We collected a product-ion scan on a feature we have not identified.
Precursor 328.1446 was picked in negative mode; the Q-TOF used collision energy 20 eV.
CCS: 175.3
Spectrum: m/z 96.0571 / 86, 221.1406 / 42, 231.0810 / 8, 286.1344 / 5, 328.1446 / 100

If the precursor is [M-H]-, then M = 328.1446 + 1.0073 = 329.1519 Da.
Taking C13H23N5O3S from the 41 candidates at 10 ppm (-0.9 ppm error, RDBE 5).
With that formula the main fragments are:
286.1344 C11H20N5O2S-, loss of C2H2O
231.0810 C9H15N2O3S-, loss of C4H7N3
221.1406 C11H17N4O-, loss of C2H5NO2S
96.0571 C4H6N3-, loss of C9H16N2O3S
Taken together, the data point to N-{3-[3-(3,5-dimethyl-1H-1,2,4-triazol-1-yl)piperidin-1-yl]-3-oxopropyl}methanesulfonamide (C13H23N5O3S; S(C)(=O)(=O)NCCC(=O)N1CCCC(n2nc(C)nc2C)C1).
